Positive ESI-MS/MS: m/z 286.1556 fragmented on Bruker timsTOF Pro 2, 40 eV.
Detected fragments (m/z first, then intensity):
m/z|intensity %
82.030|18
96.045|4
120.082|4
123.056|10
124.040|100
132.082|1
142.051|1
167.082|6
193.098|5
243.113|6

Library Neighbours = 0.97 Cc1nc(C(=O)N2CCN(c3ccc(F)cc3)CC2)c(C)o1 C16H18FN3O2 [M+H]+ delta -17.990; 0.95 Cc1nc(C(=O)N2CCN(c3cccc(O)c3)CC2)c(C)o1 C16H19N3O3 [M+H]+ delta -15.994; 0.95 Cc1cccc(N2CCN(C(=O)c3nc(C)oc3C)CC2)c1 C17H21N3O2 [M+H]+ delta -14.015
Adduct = [M+H]+
Candidate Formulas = C9H19N9S (-0.3 ppm), C16H19N3O2 (+2.1 ppm), C11H19F4N3O (+6.7 ppm), C9H24FN5S2 (+9.1 ppm); 21 CHNOPSFCl formulas within 10 ppm
Formula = C16H19N3O2
Fragments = 243.113 C14H15N2O2+; 193.098 C10H13N2O2+; 167.082 C8H11N2O2+; 124.040 C6H6NO2+; 123.056 C6H7N2O+; 120.082 C8H10N+; 96.045 C5H6NO+; 82.030 C4H4NO+
Name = 1-(2,5-dimethyl-1,3-oxazole-4-carbonyl)-4-phenylpiperazine
Smiles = Cc1nc(C(=O)N2CCN(c3ccccc3)CC2)c(C)o1
